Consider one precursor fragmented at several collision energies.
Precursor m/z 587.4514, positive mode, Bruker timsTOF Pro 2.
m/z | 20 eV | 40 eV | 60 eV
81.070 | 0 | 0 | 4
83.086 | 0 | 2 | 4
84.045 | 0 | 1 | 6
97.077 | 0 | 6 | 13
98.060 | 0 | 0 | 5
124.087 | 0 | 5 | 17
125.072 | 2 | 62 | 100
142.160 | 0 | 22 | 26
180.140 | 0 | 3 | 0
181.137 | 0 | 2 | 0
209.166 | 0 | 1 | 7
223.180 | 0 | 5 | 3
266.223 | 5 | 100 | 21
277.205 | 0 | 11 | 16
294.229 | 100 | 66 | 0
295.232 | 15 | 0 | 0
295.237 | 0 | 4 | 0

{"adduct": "[2M+H]+", "fragments": "294.229 C15H28N5O+; 142.160 C9H20N+", "formula": "C15H27N5O", "smiles": "NCCCn1cc(C(=O)NCCCC2CCCCC2)nn1", "name": "1-(3-aminopropyl)-N-(3-cyclohexylpropyl)-1H-1,2,3-triazole-4-carboxamide"}
